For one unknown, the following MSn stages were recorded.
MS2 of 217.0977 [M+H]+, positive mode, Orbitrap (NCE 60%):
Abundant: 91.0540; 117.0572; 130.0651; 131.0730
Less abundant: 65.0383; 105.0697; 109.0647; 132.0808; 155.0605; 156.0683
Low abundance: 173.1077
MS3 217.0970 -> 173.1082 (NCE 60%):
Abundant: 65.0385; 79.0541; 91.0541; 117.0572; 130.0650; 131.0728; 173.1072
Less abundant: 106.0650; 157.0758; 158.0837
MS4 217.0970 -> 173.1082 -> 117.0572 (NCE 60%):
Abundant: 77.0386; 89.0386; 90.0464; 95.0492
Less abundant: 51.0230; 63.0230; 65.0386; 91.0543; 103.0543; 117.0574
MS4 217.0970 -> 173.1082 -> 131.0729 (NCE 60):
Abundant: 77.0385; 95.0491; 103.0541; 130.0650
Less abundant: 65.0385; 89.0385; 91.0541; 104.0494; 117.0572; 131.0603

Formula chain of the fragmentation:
C12H13N2O2+ -(CO2)-> C11H13N2+ -(C2H4N)-> C9H9N+
Formula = C12H12N2O2
Smiles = Cc1ccc(-n2ncc(C(=O)O)c2C)cc1
Name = 5-methyl-1-(4-methylphenyl)-1H-pyrazole-4-carboxylic acid
